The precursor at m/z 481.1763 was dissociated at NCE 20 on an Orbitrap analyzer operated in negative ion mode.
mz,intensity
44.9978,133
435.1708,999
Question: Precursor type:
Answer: [M+HCOO]-
Question: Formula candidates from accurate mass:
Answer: C25H28ClF3O (0.0 ppm), C20H28N4O5S (+0.1 ppm), C20H34ClFN2OS2 (-1.0 ppm), C15H23F3N8O4 (-3.1 ppm), C20H31ClF2N2O2S (+4.2 ppm); 92 CHNOPSFCl formulas within 5 ppm
Question: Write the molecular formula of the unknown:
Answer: C20H28N4O5S
Question: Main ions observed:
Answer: 435.1708 C20H27N4O5S-
Question: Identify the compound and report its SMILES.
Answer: COc1cc(NC(=O)C2CCN(S(=O)(=O)c3cn(C(C)C)cn3)CC2)cc(OC)c1
Question: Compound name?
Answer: N-(3,5-DIMETHOXYPHENYL)-1-{[1-(PROPAN-2-YL)-1H-IMIDAZOL-4-YL]SULFONYL}PIPERIDINE-4-CARBOXAMIDE
